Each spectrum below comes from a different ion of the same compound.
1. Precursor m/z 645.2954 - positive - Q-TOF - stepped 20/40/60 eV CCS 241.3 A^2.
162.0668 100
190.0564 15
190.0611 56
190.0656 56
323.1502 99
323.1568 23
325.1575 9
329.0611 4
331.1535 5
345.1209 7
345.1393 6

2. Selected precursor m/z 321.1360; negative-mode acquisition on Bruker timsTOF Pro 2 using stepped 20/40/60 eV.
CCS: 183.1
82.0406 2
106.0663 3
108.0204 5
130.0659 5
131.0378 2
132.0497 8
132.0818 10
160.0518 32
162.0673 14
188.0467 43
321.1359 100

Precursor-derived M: 322.1441 from 645.2954 as [2M+H]+; 322.1433 from 321.1360 as [M-H]-.
formula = C18H18N4O2
fragments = from the [2M+H]+ precursor, 323.1502 C18H19N4O2+; 190.0611 C9H8N3O2+; 162.0668 C8H8N3O+
smiles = Cc1[nH]c2ccnn2c(=O)c1CC(=O)Nc1ccc2c(c1)CCC2
